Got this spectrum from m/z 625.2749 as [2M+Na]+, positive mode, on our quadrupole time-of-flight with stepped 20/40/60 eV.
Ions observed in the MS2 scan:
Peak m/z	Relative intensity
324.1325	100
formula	C16H19N3O3
precursor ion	C32H38N6NaO6+
fragments	324.1325 C16H19N3NaO3+
